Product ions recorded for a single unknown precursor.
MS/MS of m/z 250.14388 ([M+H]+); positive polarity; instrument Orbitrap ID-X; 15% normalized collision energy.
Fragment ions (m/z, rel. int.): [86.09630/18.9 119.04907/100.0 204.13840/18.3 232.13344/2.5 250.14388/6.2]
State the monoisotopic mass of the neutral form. 249.1365
Which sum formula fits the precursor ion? C14H20NO3+
Key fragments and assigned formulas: 204.13840 C13H18NO+; 119.04907 C8H7O+; 86.09630 C5H12N+
Q: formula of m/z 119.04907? C8H7O+
Neutral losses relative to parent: CH2O2 (formic acid (or H2O + CO)) to 204.13840
Are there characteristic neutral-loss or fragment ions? 86.09630 = leucine/isoleucine immonium
Which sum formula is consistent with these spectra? C14H19NO3
Equivalents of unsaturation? 6
Detected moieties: carboxylic acid; amide; benzene ring
Any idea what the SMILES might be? Cc1cccc(C(=O)NC(CC(C)C)C(=O)O)c1
